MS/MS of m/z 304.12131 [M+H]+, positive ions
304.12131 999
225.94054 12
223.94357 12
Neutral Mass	303.1138
Formula	C16H18ClN3O
Instrument	Orbitrap ID-X
Collision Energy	20% (normalized)
